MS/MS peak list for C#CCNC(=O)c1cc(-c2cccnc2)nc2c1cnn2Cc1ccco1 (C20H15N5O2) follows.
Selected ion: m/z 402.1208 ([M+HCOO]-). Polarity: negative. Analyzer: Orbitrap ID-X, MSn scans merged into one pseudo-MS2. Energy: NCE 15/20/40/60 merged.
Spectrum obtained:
41.9982 3 CNO-
44.9977 2
63.0113 2 C4HN-
167.0486 7 C10H5N3-
192.0564 3 C12H6N3-
193.0515 7 C11H5N4-
194.0594 8 C11H6N4-
195.0672 9 C11H7N4-
219.0671 4 C13H7N4-
220.0753 2 C13H8N4-
220.0874 3
248.0824 2
275.0936 4 C16H11N4O-
276.0888 5 C15H10N5O-
329.1043 3
356.1152 100 C20H14N5O2-
